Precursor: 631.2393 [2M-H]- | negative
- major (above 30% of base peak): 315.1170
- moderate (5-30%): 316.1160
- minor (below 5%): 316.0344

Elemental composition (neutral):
C17H17FN2O3
Instrument:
Bruker timsTOF Pro 2
CE:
20 eV
CCS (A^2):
244.0
